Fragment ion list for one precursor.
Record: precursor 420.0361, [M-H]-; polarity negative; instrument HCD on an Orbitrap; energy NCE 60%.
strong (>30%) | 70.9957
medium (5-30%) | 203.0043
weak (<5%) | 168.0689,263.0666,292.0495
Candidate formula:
C15H9F6N5OS
What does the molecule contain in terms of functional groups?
amide; benzene ring; pyrazole; trifluoromethyl
What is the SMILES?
C(=O)(Nc1ccc(-n2nc(C(F)(F)F)cc2C(F)(F)F)cc1)c1snnc1C
